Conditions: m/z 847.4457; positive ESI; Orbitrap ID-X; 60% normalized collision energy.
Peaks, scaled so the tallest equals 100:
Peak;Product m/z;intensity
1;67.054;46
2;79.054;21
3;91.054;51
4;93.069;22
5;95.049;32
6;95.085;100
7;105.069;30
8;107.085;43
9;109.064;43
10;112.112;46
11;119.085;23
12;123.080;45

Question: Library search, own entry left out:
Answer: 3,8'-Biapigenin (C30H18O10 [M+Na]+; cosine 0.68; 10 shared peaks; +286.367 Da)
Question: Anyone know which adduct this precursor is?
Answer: [M+H]+
Question: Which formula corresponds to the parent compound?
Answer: C46H62N4O11
Question: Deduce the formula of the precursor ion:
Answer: C46H63N4O11+
Question: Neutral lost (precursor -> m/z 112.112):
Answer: C39H49N3O11
Question: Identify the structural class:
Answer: Phenylpropanoids and polyketides / Macrolactams
Question: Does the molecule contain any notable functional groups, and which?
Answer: ester; lactam; ketone; phenol; alcohol; methoxy; tertiary amine
Question: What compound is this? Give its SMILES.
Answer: COC1C=COC2(C)Oc3c(C)c(O)c4c(c3C2=O)C2=NC3(CCN(CC(C)C)CC3)NC2=C(NC(=O)C(C)=CC=CC(C)C(O)C(C)C(O)C(C)C(OC(C)=O)C1C)C4=O
Question: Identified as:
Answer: Rifabutin
